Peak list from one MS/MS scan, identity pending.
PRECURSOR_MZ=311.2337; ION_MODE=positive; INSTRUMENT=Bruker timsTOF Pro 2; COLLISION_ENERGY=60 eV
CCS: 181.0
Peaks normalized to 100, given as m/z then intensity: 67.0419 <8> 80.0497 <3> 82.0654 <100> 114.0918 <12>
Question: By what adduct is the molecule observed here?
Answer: [M+H]+
Question: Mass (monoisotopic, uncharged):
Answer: 310.2256
Question: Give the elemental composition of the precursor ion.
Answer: C17H31N2O3+
Question: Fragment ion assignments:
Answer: 114.0918 C6H12NO+, 82.0654 C5H8N+, 67.0419 C4H5N+
Question: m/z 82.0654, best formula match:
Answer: C5H8N+
Question: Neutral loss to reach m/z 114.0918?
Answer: C11H19NO2
Question: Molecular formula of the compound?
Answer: C17H30N2O3
Question: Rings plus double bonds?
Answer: 4
Question: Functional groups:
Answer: amide, methoxy, tertiary amine, piperidine, pyrrolidine
Question: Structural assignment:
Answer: COC1CC(C(=O)N2CCC(OC3CCCC3)CC2)N(C)C1
